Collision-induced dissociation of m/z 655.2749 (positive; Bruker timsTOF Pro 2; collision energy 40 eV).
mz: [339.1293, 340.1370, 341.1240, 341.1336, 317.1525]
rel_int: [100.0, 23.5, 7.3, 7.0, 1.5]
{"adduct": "[2M+Na]+", "formula": "C15H22F2N2OS", "precursor_ion": "C30H44F4N4NaO2S2+"}
